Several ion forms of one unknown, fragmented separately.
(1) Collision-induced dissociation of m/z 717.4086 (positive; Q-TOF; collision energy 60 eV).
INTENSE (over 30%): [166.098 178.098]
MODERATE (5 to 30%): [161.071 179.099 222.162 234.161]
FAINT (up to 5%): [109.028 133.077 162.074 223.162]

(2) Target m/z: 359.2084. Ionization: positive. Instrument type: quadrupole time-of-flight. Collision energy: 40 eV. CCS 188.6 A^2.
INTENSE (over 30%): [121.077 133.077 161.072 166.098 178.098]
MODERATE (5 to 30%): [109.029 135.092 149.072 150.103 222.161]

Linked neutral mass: 358.2007 from 717.4086 as [2M+H]+; 358.2011 from 359.2084 as [M+H]+
Formula: C19H26N4O3
Fragments: from the [M+H]+ precursor, 178.098 C9H12N3O+, 166.098 C8H12N3O+, 161.072 C9H9N2O+, 133.077 C8H9N2+, 121.077 C7H9N2+
Smiles: Cc1cc(C(=O)NCC2CC(=O)N(C(C)(C)C)C2c2cnn(C)c2)co1
